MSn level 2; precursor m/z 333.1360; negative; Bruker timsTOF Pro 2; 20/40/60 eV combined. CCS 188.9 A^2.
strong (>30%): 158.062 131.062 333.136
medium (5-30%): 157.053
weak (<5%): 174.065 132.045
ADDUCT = [M-H]-
NEUTRAL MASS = 334.1430
PRECURSOR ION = C19H17N4O2-
FORMULA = C19H18N4O2
RDBE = 13
GROUPS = amide; lactam; benzene ring; pyridine; imidazole
SMILES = Cc1ccc2ncc(C(=O)NC(C)c3ccc4c(c3)CC(=O)N4)n2c1
